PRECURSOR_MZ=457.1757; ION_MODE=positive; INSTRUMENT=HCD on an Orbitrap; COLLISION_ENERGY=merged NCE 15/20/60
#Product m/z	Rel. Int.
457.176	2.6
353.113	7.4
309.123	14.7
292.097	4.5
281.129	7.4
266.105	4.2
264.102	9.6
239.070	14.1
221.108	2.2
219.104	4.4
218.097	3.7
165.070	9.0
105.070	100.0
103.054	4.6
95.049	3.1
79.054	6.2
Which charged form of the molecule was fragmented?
[M+H]+
If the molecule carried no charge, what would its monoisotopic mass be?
456.1685
Empirical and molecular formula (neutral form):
C27H24N2O5
Assign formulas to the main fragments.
353.113 C19H17N2O5+; 309.123 C18H17N2O3+; 264.102 C17H14NO2+; 165.070 C13H9+; 105.070 C8H9+
How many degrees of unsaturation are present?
17
Assigned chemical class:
Biphenyls and derivatives
2D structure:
Cc1noc(-c2ccc(-c3ccc(CC(=O)O)cc3)cc2)c1NC(=O)OC(C)c1ccccc1
